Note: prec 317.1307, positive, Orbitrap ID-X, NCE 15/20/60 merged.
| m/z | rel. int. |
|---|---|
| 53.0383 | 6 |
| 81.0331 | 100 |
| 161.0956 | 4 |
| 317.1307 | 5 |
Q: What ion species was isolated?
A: [M+H]+
Q: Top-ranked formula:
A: C17H20N2O2S
Q: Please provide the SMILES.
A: CC(C)(C)c1ccc(C(=O)NC(=S)NCc2ccco2)cc1
